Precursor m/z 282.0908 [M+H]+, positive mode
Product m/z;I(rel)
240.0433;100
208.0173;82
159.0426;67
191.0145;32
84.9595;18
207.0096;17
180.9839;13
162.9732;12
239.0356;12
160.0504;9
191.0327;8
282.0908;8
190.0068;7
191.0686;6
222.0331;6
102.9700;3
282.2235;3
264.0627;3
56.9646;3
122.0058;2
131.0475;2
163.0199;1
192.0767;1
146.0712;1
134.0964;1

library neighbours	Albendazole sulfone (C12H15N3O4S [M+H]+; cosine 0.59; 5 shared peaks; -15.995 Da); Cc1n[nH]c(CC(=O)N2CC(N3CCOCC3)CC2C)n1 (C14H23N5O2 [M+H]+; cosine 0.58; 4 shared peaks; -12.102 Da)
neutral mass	281.0834
candidate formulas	C6H14F3N3O6 (+0.2 ppm), C12H15N3O3S (+0.4 ppm), C20H11NO (-1.9 ppm), C12H13ClFN5 (-2.9 ppm), C9H13F2N3O5 (+4.3 ppm); 15 CHNOPSFCl formulas within 5 ppm
formula	C12H15N3O3S
precursor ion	C12H16N3O3S+
class	Organoheterocyclic compounds > Benzimidazoles
name	Ricobendazole
smiles	c1cc2nc(NC(=O)OC)[nH]c2cc1[S+]([O-])CCC
reported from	Penicillium solitum
instrument	Orbitrap ID-X
collision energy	merged NCE 20/30/60
